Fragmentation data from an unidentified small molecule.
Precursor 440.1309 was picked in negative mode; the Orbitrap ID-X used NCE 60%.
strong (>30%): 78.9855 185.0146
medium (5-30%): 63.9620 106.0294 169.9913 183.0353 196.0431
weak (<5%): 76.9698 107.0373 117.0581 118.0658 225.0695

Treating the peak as [M-H]- leaves a neutral of 440.1309 + 1.0073 = 441.1382 Da.
Mass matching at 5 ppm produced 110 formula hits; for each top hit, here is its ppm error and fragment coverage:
C13H28N7O4PS2 0.0 ppm, 100%
C12H21F6N7O2S 0.0 ppm, 100%
C16H25F2N3O7S +0.1 ppm, 100%
C19H27N3O5S2 -2.3 ppm, 100%
Result: C19H27N3O5S2 (-2.3 ppm, RDBE 8). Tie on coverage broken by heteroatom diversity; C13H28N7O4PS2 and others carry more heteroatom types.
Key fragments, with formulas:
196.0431 C9H10NO2S-, loss of C10H16N2O3S
185.0146 C7H7NO3S-, loss of C12H19N2O2S
183.0353 C8H9NO2S-, loss of C11H17N2O3S
78.9855 CH3O2S-, loss of C18H23N3O3S
63.9620 O2S-, loss of C19H26N3O3S
Which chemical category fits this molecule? Benzenoids > Benzene and substituted derivatives > Sulfanilides
Compound: Dofetilide. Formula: C19H27N3O5S2. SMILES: CN(CCOc1ccc(NS(C)(=O)=O)cc1)CCc1ccc(NS(C)(=O)=O)cc1.
